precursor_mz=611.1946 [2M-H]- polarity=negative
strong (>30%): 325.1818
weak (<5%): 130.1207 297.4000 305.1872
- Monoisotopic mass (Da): 306.1016
- Which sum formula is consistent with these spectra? C15H15FN2O4
- How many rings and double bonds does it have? 9
- Which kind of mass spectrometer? Bruker timsTOF Pro 2
- Collision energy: 20/40/60 eV combined
- Collision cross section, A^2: 249.6
